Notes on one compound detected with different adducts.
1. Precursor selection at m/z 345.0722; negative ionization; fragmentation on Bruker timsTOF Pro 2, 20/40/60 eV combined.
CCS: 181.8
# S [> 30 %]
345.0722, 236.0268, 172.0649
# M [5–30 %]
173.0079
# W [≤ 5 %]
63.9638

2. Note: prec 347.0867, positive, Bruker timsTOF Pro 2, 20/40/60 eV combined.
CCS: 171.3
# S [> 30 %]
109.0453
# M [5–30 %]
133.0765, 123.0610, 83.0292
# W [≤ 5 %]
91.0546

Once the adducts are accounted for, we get 346.0795 from 345.0722 as [M-H]-; 346.0794 from 347.0867 as [M+H]+.
Assigned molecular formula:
C17H15FN2O3S
Major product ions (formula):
from the [M-H]- precursor, 236.0268 C10H8N2O3S-, 173.0079 C7H6FO2S-, 63.9638 O2S-
Proposed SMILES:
Cc1cccc(-c2noc(CS(=O)(=O)Cc3ccc(F)cc3)n2)c1
